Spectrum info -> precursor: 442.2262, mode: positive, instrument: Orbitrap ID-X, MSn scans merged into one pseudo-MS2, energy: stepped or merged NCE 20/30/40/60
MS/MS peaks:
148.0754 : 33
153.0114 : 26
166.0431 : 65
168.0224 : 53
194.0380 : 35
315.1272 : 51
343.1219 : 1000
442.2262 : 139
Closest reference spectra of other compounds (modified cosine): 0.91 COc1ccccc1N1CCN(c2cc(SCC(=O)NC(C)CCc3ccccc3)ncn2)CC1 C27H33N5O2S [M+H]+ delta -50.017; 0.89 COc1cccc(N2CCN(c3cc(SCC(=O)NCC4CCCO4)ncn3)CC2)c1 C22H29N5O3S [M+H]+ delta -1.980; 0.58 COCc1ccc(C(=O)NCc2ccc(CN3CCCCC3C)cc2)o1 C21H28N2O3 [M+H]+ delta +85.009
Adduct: [M+H]+
Composition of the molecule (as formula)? C23H31N5O2S
Which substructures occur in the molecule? amide; methoxy; aniline nitrogen; thioether; benzene ring; piperazine; pyrimidine
Proposed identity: N-CYCLOHEXYL-2-({6-[4-(2-METHOXYPHENYL)PIPERAZIN-1-YL]PYRIMIDIN-4-YL}SULFANYL)ACETAMIDE
Putative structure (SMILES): COc1ccccc1N1CCN(c2cc(SCC(=O)NC3CCCCC3)ncn2)CC1
